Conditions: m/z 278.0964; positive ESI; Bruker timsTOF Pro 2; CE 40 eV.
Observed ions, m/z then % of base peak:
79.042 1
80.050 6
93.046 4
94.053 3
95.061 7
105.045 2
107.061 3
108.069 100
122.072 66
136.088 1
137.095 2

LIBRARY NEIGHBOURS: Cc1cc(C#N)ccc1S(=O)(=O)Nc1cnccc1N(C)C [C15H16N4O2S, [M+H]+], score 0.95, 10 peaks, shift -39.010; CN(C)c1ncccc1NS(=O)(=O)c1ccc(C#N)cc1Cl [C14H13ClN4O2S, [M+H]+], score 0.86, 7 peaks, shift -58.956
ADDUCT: [M+H]+
FORMULA: C13H15N3O2S
PRECURSOR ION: C13H16N3O2S+
FRAGMENTS: 122.072 C6H8N3+; 108.069 C6H8N2+; 107.061 C6H7N2+; 95.061 C5H7N2+; 94.053 C5H6N2+; 93.046 C5H5N2+; 80.050 C5H6N+
SMILES: CN(C)c1ccncc1NS(=O)(=O)c1ccccc1
NAME: N-[4-(dimethylamino)pyridin-3-yl]benzenesulfonamide
